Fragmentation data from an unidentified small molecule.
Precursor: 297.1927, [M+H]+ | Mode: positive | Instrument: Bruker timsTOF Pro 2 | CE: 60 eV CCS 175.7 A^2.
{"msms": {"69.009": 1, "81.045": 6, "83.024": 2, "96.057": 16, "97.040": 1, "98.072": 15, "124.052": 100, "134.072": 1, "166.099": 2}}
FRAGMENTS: 124.052 C5H6N3O+, 98.072 C4H8N3+, 96.057 C4H6N3+
FORMULA: C14H24N4O3
SMILES: Cc1cc(NC(=O)NCCC(=O)OC(C)C)nn1C(C)C
